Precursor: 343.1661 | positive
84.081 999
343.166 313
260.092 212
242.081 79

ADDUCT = [M+H]+
FORMULA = C19H22N2O4
DIAGNOSTIC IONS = 84.081 = tetrahydropyridinium (piperidine type)
RDBE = 10
NAME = piperidin-4-yl 3-(5-ethylfuran-2-amido)benzoate
SMILES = C(=O)(OC1CCNCC1)c1cccc(NC(=O)c2ccc(CC)o2)c1
INSTRUMENT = Bruker timsTOF Pro 2
COLLISION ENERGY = 20 eV
CCS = 186.3
